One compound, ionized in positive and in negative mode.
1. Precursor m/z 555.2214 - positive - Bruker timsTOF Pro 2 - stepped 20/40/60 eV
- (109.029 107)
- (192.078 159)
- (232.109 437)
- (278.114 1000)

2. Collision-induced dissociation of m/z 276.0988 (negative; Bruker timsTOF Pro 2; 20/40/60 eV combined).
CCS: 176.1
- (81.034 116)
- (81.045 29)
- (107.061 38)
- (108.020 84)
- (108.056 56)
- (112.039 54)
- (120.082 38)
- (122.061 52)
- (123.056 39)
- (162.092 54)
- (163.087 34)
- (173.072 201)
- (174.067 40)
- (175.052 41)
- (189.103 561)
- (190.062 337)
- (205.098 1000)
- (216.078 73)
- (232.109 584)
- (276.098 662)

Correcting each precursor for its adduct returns 277.1071 from 555.2214 as [2M+H]+, 277.1061 from 276.0988 as [M-H]-.
formula: C13H15N3O4
fragments: from the [M-H]- precursor, 232.109 C12H14N3O2-; 216.078 C11H10N3O2-; 190.062 C9H8N3O2-; 108.020 C4H2N3O-; 81.034 C5H5O-
smiles: n1cc(NC(=O)c2coc(C)c2)cn1C(C)(C)C(=O)O
